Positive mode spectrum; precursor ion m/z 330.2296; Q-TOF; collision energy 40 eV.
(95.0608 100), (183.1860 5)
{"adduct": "[M+H]+", "formula": "C18H27N5O", "smiles": "Cn1cc(CN2CCCN(C(=O)C3(C#N)CCCCC3)CC2)cn1", "name": "1-{4-[(1-methyl-1H-pyrazol-4-yl)methyl]-1,4-diazepane-1-carbonyl}cyclohexane-1-carbonitrile"}
